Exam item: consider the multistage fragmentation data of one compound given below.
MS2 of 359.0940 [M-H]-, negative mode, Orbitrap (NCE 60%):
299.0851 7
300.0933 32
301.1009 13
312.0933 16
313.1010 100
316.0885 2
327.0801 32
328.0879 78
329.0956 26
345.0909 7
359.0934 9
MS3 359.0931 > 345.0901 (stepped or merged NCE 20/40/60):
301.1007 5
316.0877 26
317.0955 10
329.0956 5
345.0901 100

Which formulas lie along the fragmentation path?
C20H12FN4O2- -(N)-> C20H12FN3O2-
Q: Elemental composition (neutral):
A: C20H13FN4O2
Q: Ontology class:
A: Azoles / Imidazoles
Q: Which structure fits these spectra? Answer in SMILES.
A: O=[N+]([O-])c1ccc(-c2nc(-c3ccc(F)cc3)c(-c3ccncc3)[nH]2)cc1
